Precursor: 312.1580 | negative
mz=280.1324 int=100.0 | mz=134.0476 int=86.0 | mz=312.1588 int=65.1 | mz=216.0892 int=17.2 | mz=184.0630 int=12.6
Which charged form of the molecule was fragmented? [M-H]-. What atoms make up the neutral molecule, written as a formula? C15H19N7O. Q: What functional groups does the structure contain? methoxy, pyrrolidine, imidazole, pyrimidine. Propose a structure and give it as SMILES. COC1CC(c2nc(C)c(C)[nH]2)N(c2ncnc3nc[nH]c23)C1. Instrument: Bruker timsTOF Pro 2. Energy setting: 20 eV. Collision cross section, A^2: 177.3.
